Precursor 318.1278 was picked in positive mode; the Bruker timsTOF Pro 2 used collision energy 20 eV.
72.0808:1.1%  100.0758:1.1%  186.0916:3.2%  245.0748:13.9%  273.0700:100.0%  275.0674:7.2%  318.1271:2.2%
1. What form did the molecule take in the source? [M+H]+
2. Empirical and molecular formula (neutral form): C16H19N3O2S
3. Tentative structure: Cc1c(-c2ccccc2)[nH]c(SC(C)C(=O)N(C)C)nc1=O
